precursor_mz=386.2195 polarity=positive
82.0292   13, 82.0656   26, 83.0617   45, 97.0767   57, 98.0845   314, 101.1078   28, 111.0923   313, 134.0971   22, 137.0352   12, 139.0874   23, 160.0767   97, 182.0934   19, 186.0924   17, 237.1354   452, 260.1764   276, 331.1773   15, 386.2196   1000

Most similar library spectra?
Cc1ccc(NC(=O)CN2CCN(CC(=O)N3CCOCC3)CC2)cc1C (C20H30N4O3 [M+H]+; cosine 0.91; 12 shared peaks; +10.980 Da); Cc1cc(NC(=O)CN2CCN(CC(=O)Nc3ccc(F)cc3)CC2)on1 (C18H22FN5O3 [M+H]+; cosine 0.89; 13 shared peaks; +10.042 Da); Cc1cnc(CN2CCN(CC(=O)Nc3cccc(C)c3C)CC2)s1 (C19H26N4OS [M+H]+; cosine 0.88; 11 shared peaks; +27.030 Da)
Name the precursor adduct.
[M+H]+
So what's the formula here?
C20H27N5O3
Assigned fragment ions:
260.1764 C15H22N3O+, 237.1354 C11H17N4O2+, 160.0767 C10H10NO+, 111.0923 C6H11N2+, 98.0845 C5H10N2+
Anyone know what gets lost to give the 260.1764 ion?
C5H6N2O2
Functional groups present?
amide, tertiary amine, benzene ring, piperazine
SMILES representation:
Cc1cc(NC(=O)CN2CCN(CC(=O)Nc3cccc(C)c3C)CC2)on1
Instrument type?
Bruker timsTOF Pro 2
Energy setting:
20/40/60 eV combined
CCS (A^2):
204.5
